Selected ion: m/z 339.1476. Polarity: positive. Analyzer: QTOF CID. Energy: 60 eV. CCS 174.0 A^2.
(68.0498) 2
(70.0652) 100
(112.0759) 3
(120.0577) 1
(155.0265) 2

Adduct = [M+H]+
Formula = C17H23ClN2O3
Fragments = 112.0759 C6H10NO+; 70.0652 C4H8N+
Diagnostic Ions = 70.0652 = pyrrolinium (proline/pyrrolidine immonium)
Smiles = CCOc1ccc(Cl)cc1CCNC(=O)C1CCCN1C(C)=O
